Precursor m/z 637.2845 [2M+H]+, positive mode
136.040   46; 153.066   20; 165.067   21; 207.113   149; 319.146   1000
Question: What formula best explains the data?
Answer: C17H19FN2O3
Question: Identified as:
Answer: N-[2-(2-fluorophenoxy)butyl]-1-methyl-2-oxo-1,2-dihydropyridine-4-carboxamide
Question: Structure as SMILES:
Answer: CCC(CNC(=O)c1ccn(C)c(=O)c1)Oc1ccccc1F
Question: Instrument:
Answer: Bruker timsTOF Pro 2
Question: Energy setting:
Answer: 40 eV
Question: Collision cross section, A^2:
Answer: 242.7
